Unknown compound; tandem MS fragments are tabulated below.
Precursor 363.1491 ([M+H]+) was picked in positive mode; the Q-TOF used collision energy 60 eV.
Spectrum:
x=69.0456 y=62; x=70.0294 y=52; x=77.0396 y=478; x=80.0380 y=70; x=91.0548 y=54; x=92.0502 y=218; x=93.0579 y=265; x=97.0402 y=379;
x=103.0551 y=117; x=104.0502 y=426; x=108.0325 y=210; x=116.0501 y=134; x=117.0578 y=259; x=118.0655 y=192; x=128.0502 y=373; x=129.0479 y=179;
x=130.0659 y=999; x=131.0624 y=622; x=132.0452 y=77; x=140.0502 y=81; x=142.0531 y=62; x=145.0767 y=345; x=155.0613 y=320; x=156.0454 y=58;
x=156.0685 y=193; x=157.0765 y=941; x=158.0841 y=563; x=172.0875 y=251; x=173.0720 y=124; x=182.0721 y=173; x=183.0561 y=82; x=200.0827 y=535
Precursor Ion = C17H23N4O3S+
Fragments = 200.0827 C11H10N3O+, 158.0841 C10H10N2+, 157.0765 C10H9N2+, 155.0613 C10H7N2+, 145.0767 C9H9N2+, 128.0502 C9H6N+, 97.0402 C4H5N2O+, 77.0396 C6H5+
Formula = C17H22N4O3S
Rdbe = 9
Groups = urea, benzene ring, pyrazole
Smiles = C1CC1N(CCS(C)(=O)=O)C(=O)Nc1cn(-c2ccccc2)nc1C
